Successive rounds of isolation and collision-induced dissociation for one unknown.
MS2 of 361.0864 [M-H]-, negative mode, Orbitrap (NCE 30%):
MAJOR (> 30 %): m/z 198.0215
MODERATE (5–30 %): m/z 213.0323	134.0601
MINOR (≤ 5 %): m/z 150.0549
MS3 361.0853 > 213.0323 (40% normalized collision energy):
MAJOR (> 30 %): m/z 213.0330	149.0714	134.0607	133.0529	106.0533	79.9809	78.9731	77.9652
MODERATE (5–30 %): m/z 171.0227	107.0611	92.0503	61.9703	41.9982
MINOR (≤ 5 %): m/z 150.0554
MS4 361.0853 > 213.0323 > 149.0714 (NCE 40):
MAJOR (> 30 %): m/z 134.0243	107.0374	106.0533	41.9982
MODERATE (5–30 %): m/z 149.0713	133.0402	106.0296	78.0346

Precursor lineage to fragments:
C17H17N2O5S- -(C9H8O2)-> C8H9N2O3S-
Formula: C17H18N2O5S
Smiles: CC(=O)Nc1ccc(S(=O)(=O)NC(Cc2ccccc2)C(=O)O)cc1
